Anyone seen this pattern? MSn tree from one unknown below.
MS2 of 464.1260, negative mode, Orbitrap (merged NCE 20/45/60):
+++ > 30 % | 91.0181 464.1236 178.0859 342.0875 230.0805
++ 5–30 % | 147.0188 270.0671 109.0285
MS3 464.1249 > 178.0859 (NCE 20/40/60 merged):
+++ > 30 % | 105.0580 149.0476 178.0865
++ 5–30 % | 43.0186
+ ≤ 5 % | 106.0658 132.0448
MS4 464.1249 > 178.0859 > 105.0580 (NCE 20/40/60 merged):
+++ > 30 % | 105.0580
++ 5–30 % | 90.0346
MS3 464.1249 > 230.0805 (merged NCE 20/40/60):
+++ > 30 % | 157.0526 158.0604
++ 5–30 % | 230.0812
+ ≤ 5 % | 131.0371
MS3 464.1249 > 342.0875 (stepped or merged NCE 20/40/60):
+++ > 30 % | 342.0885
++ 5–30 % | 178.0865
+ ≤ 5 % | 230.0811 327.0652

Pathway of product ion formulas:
C26H23ClNO5- -(C16H11ClO3)-> C10H12NO2- -(C3H5O2)-> C7H7N-
C26H23ClNO5- -(C7H6O2)-> C19H17ClNO3-
Q: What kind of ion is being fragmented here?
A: [M-H]-
Q: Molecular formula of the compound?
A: C26H24ClNO5
Q: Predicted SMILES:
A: C1(c2ccc3c(c2)OCO3)C(C(=O)OCC)=C(C)NC2=C1C(=O)CC(c1ccc(Cl)cc1)C2
